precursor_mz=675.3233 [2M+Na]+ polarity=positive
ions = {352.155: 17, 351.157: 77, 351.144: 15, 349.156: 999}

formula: C16H26N2O3S
fragments: 349.156 C16H26N2NaO3S+
instrument: Bruker timsTOF Pro 2
collision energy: 20 eV
ccs: 257.0
